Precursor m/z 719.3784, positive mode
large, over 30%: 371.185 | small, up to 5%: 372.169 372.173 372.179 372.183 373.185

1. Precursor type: [2M+Na]+
2. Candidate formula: C21H24N4O
3. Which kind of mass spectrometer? Bruker timsTOF Pro 2
4. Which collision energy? 60 eV
5. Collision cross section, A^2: 260.1
